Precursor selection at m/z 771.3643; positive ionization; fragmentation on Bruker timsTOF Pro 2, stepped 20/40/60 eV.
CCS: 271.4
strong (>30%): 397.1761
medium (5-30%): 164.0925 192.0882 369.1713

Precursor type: [2M+Na]+. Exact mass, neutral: 374.1867. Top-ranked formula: C18H23FN6O2. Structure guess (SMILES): Cc1nnnn1C(Cc1ccc(F)cc1)C(=O)N1CCC(CC(N)=O)CC1. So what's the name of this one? 2-{1-[3-(4-fluorophenyl)-2-(5-methyl-1H-1,2,3,4-tetrazol-1-yl)propanoyl]piperidin-4-yl}acetamide.
